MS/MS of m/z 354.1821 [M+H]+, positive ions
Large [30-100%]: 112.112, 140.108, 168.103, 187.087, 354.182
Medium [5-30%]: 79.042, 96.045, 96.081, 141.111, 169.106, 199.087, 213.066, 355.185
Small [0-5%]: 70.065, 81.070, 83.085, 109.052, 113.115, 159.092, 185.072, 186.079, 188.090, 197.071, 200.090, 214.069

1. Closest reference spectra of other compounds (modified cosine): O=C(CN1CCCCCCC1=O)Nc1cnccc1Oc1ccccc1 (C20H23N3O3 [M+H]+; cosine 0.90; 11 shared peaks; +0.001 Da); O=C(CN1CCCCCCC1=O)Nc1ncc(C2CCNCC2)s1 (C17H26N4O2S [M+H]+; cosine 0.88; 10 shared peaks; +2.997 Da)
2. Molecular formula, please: C20H23N3O3
3. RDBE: 11
4. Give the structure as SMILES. O=C(CN1CCCCCCC1=O)Nc1ccc(Oc2ccncc2)cc1
5. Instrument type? Bruker timsTOF Pro 2
6. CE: 20/40/60 eV combined
7. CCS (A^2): 199.0
